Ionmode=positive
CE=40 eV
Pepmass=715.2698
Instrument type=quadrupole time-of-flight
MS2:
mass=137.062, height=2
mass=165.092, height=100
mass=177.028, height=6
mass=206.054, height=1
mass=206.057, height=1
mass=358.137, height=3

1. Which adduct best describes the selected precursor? [2M+H]+
2. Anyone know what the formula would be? C16H18F3N3O3
3. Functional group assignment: amide; methoxy; benzene ring; pyrazole; trifluoromethyl
4. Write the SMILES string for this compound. CCOc1cc(CNC(=O)c2cnn(CC(F)(F)F)c2)ccc1OC
